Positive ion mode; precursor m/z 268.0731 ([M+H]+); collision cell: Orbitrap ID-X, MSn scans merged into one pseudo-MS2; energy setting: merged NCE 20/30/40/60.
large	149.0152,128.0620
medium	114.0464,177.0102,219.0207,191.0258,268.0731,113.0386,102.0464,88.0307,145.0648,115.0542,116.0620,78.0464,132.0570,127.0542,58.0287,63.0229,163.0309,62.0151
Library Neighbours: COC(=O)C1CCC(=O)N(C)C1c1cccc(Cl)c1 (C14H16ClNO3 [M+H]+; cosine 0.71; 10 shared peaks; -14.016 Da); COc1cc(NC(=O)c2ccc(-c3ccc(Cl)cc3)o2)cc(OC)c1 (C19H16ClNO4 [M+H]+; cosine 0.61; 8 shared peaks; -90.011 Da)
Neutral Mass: 267.0662
Candidate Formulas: C12H14NO4P (-0.8 ppm), C13H14ClNO3 (-1.5 ppm), C8H11F2N3O5 (-3.2 ppm); 15 CHNOPSFCl formulas within 5 ppm
Formula: C13H14ClNO3
Precursor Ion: C13H15ClNO3+
Fragments: 219.0207 C12H8ClO2+; 177.0102 C10H6ClO+; 149.0152 C9H6Cl+; 128.0620 C10H8+; 114.0464 C9H6+
Groups: carboxylic acid, lactam, benzene ring, aryl chloride
Smiles: CN1C(=O)CCC(C(=O)O)C1c1cccc(Cl)c1
Name: 2-(3-chlorophenyl)-1-methyl-6-oxopiperidine-3-carboxylic acid
